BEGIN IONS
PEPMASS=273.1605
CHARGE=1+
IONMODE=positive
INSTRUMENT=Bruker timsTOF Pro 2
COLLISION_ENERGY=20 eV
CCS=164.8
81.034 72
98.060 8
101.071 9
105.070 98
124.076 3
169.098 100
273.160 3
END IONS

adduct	[M+H]+
precursor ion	C16H21N2O2+
formula	C16H20N2O2
rdbe	8
groups	amide, tertiary amine, benzene ring, furan
smiles	CC(c1ccccc1)N(C)CC(=O)NCc1ccco1
name	N-[(furan-2-yl)methyl]-2-[methyl(1-phenylethyl)amino]acetamide
